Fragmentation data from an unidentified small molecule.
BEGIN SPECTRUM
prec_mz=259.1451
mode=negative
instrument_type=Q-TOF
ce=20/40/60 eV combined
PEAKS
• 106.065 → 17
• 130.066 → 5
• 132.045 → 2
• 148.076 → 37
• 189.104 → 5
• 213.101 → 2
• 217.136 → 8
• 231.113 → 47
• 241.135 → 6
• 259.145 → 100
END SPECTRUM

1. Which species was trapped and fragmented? [M-H]-
2. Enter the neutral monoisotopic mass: 260.1525
3. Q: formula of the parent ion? C15H19N2O2-
4. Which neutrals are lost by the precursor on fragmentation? H2O (water) to 241.135; C2H4 (ethylene) to 231.113; C2H2O (ketene) to 217.136
5. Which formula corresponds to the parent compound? C15H20N2O2
6. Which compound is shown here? 3-acetamido-2-methyl-N-(1-methylcyclobutyl)benzamide
7. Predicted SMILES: CC(=O)Nc1cccc(C(=O)NC2(C)CCC2)c1C
